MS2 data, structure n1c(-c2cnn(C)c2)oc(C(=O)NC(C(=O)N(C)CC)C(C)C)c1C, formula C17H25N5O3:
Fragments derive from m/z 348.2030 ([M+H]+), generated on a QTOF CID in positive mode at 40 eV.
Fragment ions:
#peak_mz|relative abundance [%]
108.0561|8
109.0399|10
134.0719|7
162.0668|17
164.0825|11
190.0620|22
261.1359|100
